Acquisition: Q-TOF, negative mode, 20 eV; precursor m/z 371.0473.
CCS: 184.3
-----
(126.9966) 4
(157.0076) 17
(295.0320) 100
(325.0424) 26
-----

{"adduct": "[M+HCOO]-", "candidate_formulas": "C14H15ClN2O3S (-0.3 ppm), C12H17ClFO5P (+1.5 ppm), C10H19ClF3O2PS (+2.1 ppm), C15H16ClO4P (+5.0 ppm), C12H20ClO4PS (-5.4 ppm); 100 CHNOPSFCl formulas within 10 ppm", "formula": "C14H15ClN2O3S", "neutral_losses": "CH2O2 (formic acid from the adduct) to 325.0424", "smiles": "c1(Cl)ccc(C(CO)CNC(=O)c2csc(CO)n2)cc1"}
